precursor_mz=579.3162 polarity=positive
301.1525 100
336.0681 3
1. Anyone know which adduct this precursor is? [2M+Na]+
2. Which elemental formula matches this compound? C15H22N2O3
3. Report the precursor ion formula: C30H44N4NaO6+
4. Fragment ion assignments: 301.1525 C15H22N2NaO3+
5. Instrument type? Bruker timsTOF Pro 2
6. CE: 60 eV
7. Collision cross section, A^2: 244.9
